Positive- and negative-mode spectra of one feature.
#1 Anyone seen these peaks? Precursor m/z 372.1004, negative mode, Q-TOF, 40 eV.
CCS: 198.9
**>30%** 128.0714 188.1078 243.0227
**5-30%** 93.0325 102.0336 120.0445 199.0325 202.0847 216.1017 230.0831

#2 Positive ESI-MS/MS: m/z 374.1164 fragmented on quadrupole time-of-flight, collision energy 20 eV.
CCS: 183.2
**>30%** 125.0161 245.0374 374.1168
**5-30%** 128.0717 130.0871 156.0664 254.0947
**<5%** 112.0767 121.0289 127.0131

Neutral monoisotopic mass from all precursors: 373.1077 from 372.1004 as [M-H]-; 373.1091 from 374.1164 as [M+H]+.
{"formula": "C20H20ClNO4", "fragments": "from the [M-H]- precursor, 243.0227 C14H8ClO2-, 230.0831 C13H12NO3-, 202.0847 C12H12NO2-, 188.1078 C12H14NO-, 128.0714 C6H10NO2-", "smiles": "O=C(O)C1CCN(C(=O)c2ccccc2OCc2ccccc2Cl)CC1"}
